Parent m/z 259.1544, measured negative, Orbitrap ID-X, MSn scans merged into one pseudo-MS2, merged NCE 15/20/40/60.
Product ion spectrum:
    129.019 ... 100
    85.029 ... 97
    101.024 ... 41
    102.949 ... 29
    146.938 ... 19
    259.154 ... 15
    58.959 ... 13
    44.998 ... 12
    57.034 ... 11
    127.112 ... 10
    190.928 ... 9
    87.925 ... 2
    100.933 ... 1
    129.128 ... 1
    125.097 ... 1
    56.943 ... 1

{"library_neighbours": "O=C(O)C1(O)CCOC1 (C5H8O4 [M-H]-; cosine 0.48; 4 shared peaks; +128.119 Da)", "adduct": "[M-H]-", "candidate_formulas": "C7H17FN10 (-1.9 ppm), C14H25FOS (+2.5 ppm), C13H24O5 (-2.7 ppm), C9H20F4N4 (-2.8 ppm)", "formula": "C13H24O5", "fragments": "129.019 C5H5O4-; 127.112 C8H15O-; 101.024 C4H5O3-; 85.029 C4H5O2-; 57.034 C3H5O-; 44.998 CHO2-", "smiles": "CCCCCCCCOC(=O)C(O)CCC(=O)O"}
